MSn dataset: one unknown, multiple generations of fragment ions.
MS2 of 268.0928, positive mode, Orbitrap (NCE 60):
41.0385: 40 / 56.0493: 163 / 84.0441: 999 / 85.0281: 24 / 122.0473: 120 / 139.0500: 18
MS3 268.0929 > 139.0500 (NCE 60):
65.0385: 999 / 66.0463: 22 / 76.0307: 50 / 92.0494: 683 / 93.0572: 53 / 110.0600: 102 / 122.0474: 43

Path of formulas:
C11H14N3O5+ -(C5H7NO3)-> C6H7N2O2+
Question: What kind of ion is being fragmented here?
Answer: [M+H]+
Question: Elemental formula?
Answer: C11H13N3O5
Question: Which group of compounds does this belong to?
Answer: Organic acids and derivatives > Carboxylic acids and derivatives > Amino acids, peptides, and analogues
Question: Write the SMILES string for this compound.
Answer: NC(CCC(=O)Nc1ccc([N+](=O)[O-])cc1)C(=O)O
